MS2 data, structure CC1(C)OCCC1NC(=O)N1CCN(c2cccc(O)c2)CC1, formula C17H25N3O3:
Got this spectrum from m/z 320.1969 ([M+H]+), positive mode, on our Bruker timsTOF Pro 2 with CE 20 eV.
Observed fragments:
Major, above 30% of base peak	179.119 [C10H15N2O+]
Moderate, 5-30%	320.197 [C17H26N3O3+] / 164.094 [C9H12N2O+] / 162.093 [C10H12NO+]
Minor, below 5%	205.098 [C11H13N2O2+]
